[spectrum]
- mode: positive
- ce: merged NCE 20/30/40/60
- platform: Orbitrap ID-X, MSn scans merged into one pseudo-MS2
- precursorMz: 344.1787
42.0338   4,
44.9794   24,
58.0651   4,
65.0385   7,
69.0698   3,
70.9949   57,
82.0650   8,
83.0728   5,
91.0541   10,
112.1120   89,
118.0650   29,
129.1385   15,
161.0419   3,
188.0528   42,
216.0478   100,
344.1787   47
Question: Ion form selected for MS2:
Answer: [M+H]+
Question: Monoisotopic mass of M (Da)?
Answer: 343.1718
Question: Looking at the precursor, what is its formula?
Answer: C19H26N3OS+
Question: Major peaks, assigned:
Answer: 216.0478 C12H10NOS+; 188.0528 C11H10NS+; 129.1385 C7H17N2+; 112.1120 C7H14N+; 91.0541 C7H7+; 83.0728 C5H9N+; 82.0650 C5H8N+; 65.0385 C5H5+
Question: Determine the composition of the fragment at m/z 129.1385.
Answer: C7H17N2+
Question: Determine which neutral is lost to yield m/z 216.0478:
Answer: C7H16N2
Question: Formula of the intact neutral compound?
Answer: C19H25N3OS
Question: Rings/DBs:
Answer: 9
Question: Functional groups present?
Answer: amide, tertiary amine, benzene ring, piperidine, thiazole
Question: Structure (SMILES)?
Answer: Cc1ccc(-c2nc(CC(=O)NCC3CCN(C)CC3)cs2)cc1
